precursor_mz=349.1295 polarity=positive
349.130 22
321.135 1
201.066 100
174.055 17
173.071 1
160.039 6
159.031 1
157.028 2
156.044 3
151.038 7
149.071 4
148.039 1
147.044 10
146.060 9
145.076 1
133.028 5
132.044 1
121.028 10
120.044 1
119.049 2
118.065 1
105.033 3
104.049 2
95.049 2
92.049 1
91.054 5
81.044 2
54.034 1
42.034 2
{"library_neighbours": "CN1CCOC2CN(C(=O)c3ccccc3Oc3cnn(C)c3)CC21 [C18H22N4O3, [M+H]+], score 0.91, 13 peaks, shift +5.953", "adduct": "[M+H]+", "candidate_formulas": "C19H16N4O3 (0.0 ppm), C10H18FN8O3P (-0.4 ppm), C12H21F4N2O3P (-1.1 ppm), C14H25ClF3O2P (-3.0 ppm), C12H13FN10O2 (+4.4 ppm); 43 CHNOPSFCl formulas within 5 ppm", "formula": "C19H16N4O3", "diagnostic_ions": "105.033 = benzoyl; 91.054 = benzyl/tropylium", "smiles": "Cn1cc(Oc2ccccc2C(=O)Nc2ccc3c(c2)CC(=O)N3)cn1", "instrument": "Orbitrap ID-X", "collision_energy": "stepped or merged NCE 20/30/60"}
